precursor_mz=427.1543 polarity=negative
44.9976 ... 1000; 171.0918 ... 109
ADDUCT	[M+HCOO]-
NEUTRAL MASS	382.1560
FORMULA	C21H23ClN4O
PRECURSOR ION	C22H24ClN4O3-
SMILES	Cc1nn(CCNC(=O)NCc2ccc(Cl)cc2)c(C)c1-c1ccccc1
INSTRUMENT	Orbitrap ID-X
COLLISION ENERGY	NCE 60
